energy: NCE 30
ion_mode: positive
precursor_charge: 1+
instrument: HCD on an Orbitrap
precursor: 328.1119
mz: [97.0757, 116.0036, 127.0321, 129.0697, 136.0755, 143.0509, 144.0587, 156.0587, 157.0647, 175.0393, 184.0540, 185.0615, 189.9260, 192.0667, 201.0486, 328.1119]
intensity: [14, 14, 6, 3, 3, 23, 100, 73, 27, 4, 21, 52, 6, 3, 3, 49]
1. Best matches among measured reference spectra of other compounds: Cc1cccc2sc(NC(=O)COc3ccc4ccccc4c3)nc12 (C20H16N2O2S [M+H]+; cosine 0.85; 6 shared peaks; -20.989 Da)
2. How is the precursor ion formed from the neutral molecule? [M+H]+
3. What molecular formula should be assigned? C17H17N3O2S
4. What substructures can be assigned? amide, benzene ring
5. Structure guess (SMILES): CC(C)c1nnc(NC(=O)COc2ccc3ccccc3c2)s1
